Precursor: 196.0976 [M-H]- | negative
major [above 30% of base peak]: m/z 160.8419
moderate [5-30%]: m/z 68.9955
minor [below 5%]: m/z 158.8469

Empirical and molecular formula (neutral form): C10H15NO3. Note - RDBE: 4. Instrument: Orbitrap ID-X. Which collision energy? NCE 60.
